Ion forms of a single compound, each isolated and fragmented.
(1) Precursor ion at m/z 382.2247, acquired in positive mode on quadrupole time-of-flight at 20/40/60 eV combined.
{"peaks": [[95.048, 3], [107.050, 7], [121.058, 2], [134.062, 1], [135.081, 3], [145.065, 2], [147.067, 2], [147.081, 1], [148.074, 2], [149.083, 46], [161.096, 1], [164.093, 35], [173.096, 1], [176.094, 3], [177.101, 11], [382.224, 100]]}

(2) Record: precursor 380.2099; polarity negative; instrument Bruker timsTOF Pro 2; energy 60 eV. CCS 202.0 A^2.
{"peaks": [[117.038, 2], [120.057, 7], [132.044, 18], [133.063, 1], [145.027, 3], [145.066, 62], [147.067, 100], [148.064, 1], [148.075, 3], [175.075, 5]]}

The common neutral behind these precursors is 381.2174 from 382.2247 as [M+H]+, 381.2172 from 380.2099 as [M-H]-.
{"formula": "C21H27N5O2", "fragments": "from the [M+H]+ precursor, 176.094 C8H10N5+, 164.093 C7H10N5+, 149.083 C7H9N4+, 107.050 C7H7O+, 95.048 C6H7O+", "smiles": "CCOc1ccc(C2(CNc3ccc4nnc(CC)n4n3)CCOCC2)cc1", "name": "N-{[4-(4-ethoxyphenyl)oxan-4-yl]methyl}-3-ethyl-[1,2,4]triazolo[4,3-b]pyridazin-6-amine"}
